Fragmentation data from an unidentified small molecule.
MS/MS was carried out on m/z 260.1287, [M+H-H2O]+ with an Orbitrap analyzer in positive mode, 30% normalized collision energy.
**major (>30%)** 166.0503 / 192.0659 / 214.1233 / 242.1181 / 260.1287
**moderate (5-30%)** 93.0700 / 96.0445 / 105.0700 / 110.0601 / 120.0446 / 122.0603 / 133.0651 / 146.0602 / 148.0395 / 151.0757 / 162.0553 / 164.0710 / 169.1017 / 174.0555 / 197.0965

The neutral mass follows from [M+H-H2O]+ as 260.1287 + 17.0033 = 277.1320 Da.
6 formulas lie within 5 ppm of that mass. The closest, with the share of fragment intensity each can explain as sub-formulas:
C8H19N7O2S -0.4 ppm, 32%
C12H20FNO5 -2.0 ppm, 18%
C15H19NO4 +2.1 ppm, 100%
C13H21F2NOS +2.9 ppm, 40%
No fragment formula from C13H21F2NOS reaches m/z 214.1233, yet C15H19NO4 explains it as C14H16NO+.
Final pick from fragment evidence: C15H19NO4, at +2.1 ppm, RDBE 7.
With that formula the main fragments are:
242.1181 C15H16NO2+, loss of water (H2O)
214.1233 C14H16NO+, loss of formic acid (or H2O + CO) (CH2O2)
197.0965 C14H13O+, loss of CH5NO2
192.0659 C10H10NO3+, loss of isoprene (C5H8)
174.0555 C10H8NO2+, loss of C5H10O
166.0503 C8H8NO3+, loss of C7H10
120.0446 C7H6NO+, loss of C8H12O2
105.0700 C8H9+, loss of C7H9NO3
96.0445 C5H6NO+, loss of C10H12O2
Our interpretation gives Pinthunamide (C15H19NO4): CC(=CC(=O)CC12C(=O)OC3(C)CCC1CC32)C(N)=O
Predicted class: Lipids and lipid-like molecules > Prenol lipids > Terpene lactones
